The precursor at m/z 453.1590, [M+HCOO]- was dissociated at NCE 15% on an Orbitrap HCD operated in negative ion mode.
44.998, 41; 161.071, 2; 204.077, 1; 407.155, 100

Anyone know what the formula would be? C22H24N4O2S. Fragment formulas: 407.155 C22H23N4O2S-. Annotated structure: CC(C)c1ccc(-c2nc(C(=O)NCCC(=O)NCc3cccnc3)cs2)cc1.
